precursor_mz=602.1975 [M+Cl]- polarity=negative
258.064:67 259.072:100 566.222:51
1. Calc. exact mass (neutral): 567.2282
2. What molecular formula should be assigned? C32H30FN5O4
3. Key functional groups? lactam; imide; tertiary amine; aniline nitrogen; nitrile; benzene ring; piperazine
4. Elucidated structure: N#Cc1ccc(N2CCN(Cc3ccc(COc4cccc5c4CN(C4CCC(=O)NC4=O)C5=O)cc3)CC2)c(F)c1
5. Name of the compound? Mezigdomide
6. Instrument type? Orbitrap ID-X
7. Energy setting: NCE 20
